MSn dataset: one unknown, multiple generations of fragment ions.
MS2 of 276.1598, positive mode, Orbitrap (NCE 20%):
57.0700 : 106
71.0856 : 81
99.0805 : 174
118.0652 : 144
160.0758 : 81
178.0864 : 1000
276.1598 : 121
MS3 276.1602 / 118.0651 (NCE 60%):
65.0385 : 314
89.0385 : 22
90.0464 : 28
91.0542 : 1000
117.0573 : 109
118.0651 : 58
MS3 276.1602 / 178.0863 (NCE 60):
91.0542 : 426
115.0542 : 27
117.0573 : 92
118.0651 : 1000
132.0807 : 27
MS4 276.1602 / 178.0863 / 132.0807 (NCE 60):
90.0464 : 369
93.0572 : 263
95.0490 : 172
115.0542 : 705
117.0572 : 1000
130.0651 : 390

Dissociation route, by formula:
C16H22NO3+, minus C8H14O3 gives C8H8N+
C16H22NO3+, minus C6H10O gives C10H12NO2+, minus CH2O2 gives C9H10N+
- Fragmented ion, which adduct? [M+H]+
- Candidate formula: C16H21NO3
- What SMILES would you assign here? CC(C)(C)CC(=O)N1CC(CC(=O)O)c2ccccc21
